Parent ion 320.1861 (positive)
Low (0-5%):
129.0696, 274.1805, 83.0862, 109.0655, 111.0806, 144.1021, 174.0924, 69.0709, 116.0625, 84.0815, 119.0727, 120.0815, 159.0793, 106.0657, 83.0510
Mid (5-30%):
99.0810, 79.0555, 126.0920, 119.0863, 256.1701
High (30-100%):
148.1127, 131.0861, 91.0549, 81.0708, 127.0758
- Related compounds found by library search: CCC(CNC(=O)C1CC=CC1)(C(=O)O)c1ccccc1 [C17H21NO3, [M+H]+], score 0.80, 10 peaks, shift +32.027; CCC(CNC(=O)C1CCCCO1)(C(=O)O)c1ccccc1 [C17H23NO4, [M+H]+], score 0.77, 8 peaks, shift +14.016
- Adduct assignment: [M+H]+
- Candidate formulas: C18H25NO4 (+1.5 ppm), C9H24F3N7S (+7.0 ppm), C16H24F3NO2 (+9.1 ppm); 21 CHNOPSFCl formulas within 10 ppm
- Proposed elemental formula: C18H25NO4
- Major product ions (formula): 148.1127 C10H14N+; 131.0861 C10H11+; 127.0758 C7H11O2+; 91.0549 C7H7+; 81.0708 C6H9+
- Predicted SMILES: CCC(CNC(=O)C1CCOC(C)C1)(C(=O)O)c1ccccc1
- Instrument: Bruker timsTOF Pro 2
- Collision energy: 40 eV
- CCS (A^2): 172.4
